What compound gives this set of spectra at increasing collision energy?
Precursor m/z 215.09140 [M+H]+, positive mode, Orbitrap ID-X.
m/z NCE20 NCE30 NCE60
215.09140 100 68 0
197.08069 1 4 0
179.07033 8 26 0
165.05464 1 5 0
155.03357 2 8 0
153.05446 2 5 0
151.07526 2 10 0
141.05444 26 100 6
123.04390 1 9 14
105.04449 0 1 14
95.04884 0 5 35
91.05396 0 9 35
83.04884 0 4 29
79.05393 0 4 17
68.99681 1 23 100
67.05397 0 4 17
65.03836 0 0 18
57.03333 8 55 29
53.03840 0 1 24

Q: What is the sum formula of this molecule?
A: C10H14O5
Q: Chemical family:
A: Pyrans / Pyranones and derivatives
Q: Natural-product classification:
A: Polyketides > Cyclic polyketides
Q: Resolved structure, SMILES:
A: CCC(O)c1oc(=O)cc(OC)c1CO
Q: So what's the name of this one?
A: (-)-annularin C
Q: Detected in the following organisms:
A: Annulusmagnus triseptatus
